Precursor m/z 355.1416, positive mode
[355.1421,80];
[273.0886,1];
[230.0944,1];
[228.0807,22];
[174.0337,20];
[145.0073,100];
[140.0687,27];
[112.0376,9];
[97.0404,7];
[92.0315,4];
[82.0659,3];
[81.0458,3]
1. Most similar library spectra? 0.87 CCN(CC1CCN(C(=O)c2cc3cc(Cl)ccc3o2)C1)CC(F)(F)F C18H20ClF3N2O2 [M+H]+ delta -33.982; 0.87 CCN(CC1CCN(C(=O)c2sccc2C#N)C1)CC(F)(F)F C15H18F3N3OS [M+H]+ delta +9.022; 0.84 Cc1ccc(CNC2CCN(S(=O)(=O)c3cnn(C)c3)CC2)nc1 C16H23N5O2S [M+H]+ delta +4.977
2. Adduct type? [M+H]+
3. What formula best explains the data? C13H21F3N4O2S
4. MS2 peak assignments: 228.0807 C9H14N3O2S+; 145.0073 C4H5N2O2S+; 140.0687 C5H9F3N+; 112.0376 C3H5F3N+; 92.0315 C3H4F2N+
5. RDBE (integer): 4
6. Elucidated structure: CCN(CC1CCN(S(=O)(=O)c2cnn(C)c2)C1)CC(F)(F)F
7. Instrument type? Bruker timsTOF Pro 2
8. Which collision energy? stepped 20/40/60 eV
9. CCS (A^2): 173.0
